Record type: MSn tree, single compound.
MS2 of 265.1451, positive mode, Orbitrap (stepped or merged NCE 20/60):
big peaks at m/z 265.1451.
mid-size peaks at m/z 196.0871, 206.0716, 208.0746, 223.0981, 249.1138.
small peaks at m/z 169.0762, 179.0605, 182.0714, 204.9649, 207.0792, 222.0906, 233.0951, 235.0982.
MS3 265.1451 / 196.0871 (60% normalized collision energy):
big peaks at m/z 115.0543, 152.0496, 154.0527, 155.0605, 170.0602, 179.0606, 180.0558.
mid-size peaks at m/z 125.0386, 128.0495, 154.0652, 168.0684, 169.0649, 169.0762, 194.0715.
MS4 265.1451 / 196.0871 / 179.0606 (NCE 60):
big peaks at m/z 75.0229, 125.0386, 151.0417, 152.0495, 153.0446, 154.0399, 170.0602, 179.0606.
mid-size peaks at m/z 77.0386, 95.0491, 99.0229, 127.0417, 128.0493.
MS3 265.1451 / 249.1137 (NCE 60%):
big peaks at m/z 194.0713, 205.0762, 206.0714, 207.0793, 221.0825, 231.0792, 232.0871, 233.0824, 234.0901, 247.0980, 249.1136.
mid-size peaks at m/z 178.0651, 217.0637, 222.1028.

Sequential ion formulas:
C16H17N4+, minus C4H7N gives C12H10N3+, minus H3N gives C12H7N2+
C16H17N4+, minus CH4 gives C15H13N4+
1. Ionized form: [M+H]+
2. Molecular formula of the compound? C16H16N4
3. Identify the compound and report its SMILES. CC1CCc2nc(N)c(C#N)c(-c3cccnc3)c2C1
